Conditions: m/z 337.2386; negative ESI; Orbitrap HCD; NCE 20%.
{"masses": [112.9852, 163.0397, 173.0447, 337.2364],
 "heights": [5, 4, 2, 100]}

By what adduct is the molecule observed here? [M-H]-
Q: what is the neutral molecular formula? C20H34O4
Putative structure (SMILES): CC(=CCO)CCC1C(C)(O)CCC2C(C)(C(=O)O)CCCC12C
